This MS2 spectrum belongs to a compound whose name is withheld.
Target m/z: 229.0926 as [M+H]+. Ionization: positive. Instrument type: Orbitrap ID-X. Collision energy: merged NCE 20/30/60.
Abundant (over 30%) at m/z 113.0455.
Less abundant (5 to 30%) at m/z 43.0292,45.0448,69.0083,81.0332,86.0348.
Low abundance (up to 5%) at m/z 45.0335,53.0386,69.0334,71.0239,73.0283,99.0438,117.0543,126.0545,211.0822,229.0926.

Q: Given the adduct [M+H]+, what is the neutral mass? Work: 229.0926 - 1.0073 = 228.0853 Da.
The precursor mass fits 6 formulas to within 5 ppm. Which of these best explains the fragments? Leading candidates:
C6H14F2N4OS -1.4 ppm, 25%
C8H12N4O4 -2.3 ppm, 100%
C9H13FN4S +3.6 ppm, 10%
C8H18ClFN2S -4.4 ppm, 9%
The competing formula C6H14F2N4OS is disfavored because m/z 117.0543, explained by C8H12N4O4 as C5H9O3+, is not a subformula ion of it.
Most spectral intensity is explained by C8H12N4O4; it sits at -2.3 ppm with RDBE 5.
Interpreting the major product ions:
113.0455 C3H5N4O+, loss of C5H8O3
81.0332 C5H5O+, loss of C3H8N4O3
Which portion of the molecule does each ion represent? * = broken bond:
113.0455 *n1cnc(N)nc1=O
What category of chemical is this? Triazines / Triazinones
Top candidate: Decitabine, C8H12N4O4, SMILES Nc1ncn(C2CC(O)C(CO)O2)c(=O)n1
